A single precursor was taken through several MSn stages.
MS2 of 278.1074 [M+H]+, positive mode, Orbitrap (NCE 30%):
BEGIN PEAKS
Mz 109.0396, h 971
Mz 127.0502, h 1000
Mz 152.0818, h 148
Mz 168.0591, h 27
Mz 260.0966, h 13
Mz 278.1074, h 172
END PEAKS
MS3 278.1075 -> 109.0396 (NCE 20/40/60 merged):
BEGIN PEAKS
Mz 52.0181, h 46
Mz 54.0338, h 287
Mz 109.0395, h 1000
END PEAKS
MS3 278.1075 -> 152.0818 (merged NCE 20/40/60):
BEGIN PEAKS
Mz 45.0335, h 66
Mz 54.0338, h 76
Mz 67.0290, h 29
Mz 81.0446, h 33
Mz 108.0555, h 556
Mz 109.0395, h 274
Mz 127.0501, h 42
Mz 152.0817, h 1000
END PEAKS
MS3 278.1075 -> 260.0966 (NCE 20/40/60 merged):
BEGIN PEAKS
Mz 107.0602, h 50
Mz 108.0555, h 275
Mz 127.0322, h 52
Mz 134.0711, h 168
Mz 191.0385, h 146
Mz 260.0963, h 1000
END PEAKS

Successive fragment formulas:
C12H16N5OS+ -(C7H11N3S)-> C5H5N2O+
C12H16N5OS+ -(C5H6N2S)-> C7H10N3O+
C12H16N5OS+ -(H2O)-> C12H14N5S+
- Which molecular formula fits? C12H15N5OS
- SMILES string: Cn1ccc(C(=O)N2CCN(c3nccs3)CC2)n1
